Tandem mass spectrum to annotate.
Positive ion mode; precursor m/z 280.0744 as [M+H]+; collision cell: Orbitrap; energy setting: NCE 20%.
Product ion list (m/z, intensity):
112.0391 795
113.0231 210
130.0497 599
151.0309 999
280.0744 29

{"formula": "C14H14ClNO3", "groups": "carboxylic acid, amide, benzene ring, aryl chloride", "smiles": "O=C(O)C1CC1C(=O)NC1CCc2c(Cl)cccc21", "name": "2-[(4-chloro-2,3-dihydro-1H-inden-1-yl)carbamoyl]cyclopropane-1-carboxylic acid"}
